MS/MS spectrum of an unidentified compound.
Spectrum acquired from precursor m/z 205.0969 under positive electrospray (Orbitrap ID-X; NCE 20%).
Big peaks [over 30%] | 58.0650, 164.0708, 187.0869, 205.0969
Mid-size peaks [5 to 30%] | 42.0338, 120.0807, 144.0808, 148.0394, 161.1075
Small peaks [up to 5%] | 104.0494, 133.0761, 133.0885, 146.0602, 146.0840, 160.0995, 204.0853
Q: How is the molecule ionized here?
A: [M+H]+
Q: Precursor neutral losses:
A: H2O (water) to 187.0869; C2H3N (acetonitrile) to 164.0708; CO2 (carbon dioxide) to 161.1075
Q: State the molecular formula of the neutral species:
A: C11H12N2O2
Q: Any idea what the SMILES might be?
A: C(=O)(O)c1ccc(N2CCC(C)=N2)cc1
